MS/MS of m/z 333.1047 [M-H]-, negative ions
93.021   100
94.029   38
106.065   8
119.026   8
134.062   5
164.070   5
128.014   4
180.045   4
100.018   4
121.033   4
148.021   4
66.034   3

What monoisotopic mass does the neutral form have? 334.1129
Predicted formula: C17H16F2N2O3
Assign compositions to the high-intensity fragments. 106.065 C7H8N-, 94.029 C5H4NO-, 93.021 C5H3NO-
Deduced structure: O=C(Nc1cccc(C(F)F)c1)c1ccnc(OC2CCOC2)c1
Name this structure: N-[3-(difluoromethyl)phenyl]-2-(oxolan-3-yloxy)pyridine-4-carboxamide
MS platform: Bruker timsTOF Pro 2
Energy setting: 60 eV
CCS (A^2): 194.9
